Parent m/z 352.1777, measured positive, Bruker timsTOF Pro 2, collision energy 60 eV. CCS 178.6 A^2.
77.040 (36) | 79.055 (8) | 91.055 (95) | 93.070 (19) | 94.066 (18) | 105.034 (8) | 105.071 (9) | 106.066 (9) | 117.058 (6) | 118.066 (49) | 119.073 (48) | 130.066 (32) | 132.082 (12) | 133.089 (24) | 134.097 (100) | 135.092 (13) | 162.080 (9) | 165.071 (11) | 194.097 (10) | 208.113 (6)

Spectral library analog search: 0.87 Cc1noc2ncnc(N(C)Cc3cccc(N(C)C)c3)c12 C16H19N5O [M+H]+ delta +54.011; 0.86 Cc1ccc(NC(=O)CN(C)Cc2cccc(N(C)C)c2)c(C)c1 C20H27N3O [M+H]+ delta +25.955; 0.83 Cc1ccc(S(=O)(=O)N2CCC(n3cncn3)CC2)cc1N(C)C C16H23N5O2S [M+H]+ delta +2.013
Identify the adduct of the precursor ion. [M+H]+
Candidate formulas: C19H21N5O2 (+2.6 ppm), C18H26ClN3O2 (-2.7 ppm), C16H25ClF3N3 (+4.3 ppm), C14H27FN3O4P (-5.4 ppm), C17H20F3N5 (+9.5 ppm); 38 CHNOPSFCl formulas within 10 ppm
Which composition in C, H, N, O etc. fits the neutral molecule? C19H21N5O2
Best-matching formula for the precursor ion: C19H22N5O2+
Peak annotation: 134.097 C9H12N+, 119.073 C8H9N+, 118.066 C8H8N+, 91.055 C7H7+, 77.040 C6H5+
Total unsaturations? 12
Propose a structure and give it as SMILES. CN(C)c1cccc(CNC(=O)CCn2nnc3ccccc3c2=O)c1
Q: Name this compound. N-{[3-(dimethylamino)phenyl]methyl}-3-(4-oxo-3,4-dihydro-1,2,3-benzotriazin-3-yl)propanamide
